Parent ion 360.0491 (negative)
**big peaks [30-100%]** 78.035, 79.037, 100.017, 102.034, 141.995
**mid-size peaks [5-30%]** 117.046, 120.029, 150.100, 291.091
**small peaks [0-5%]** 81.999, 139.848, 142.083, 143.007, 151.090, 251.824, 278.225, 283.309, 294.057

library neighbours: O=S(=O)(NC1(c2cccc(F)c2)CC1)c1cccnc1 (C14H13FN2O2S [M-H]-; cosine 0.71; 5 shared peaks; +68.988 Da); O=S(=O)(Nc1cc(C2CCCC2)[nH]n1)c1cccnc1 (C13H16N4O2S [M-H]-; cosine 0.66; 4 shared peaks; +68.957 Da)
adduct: [M-H]-
formula: C13H16FN3O4S2
smiles: CS(=O)(=O)NC1CCCN(S(=O)(=O)c2ccc(C#N)cc2F)C1
instrument: Bruker timsTOF Pro 2
collision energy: 60 eV
ccs: 182.2
